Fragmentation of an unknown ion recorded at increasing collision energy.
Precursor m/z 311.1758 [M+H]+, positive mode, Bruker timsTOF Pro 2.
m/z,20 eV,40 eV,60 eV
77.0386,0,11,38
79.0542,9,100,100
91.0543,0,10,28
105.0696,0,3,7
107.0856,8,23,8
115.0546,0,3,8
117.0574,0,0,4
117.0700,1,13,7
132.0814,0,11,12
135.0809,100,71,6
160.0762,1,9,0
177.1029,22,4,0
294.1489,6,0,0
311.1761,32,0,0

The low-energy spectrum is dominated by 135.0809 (C9H11O+), the high-energy spectrum by 79.0542 (C6H7+).
Major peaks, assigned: 177.1029 C10H13N2O+, 135.0809 C9H11O+, 132.0814 C9H10N+, 117.0700 C9H9+, 107.0856 C8H11+, 91.0543 C7H7+, 79.0542 C6H7+, 77.0386 C6H5+. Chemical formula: C19H22N2O2. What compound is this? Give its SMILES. NC(=O)C1Cc2ccccc2N(C(=O)C2C3C4CCC(C4)C23)C1.
